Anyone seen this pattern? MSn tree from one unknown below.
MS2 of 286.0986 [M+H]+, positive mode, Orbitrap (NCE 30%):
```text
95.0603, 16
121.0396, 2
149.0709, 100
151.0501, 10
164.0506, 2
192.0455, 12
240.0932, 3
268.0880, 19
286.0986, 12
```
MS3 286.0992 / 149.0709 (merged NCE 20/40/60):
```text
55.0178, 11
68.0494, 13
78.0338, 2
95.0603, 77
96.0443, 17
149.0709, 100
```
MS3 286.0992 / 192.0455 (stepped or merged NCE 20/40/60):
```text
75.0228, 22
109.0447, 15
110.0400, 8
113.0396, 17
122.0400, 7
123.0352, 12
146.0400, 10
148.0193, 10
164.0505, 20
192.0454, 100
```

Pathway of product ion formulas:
C15H13FN3O2+, minus C7H4FNO gives C8H9N2O+
C15H13FN3O2+, minus C5H6N2 gives C10H7FNO2+
formula: C15H12FN3O2
smiles: O=C(Nc1cccnc1)C1CC(c2ccc(F)cc2)=NO1
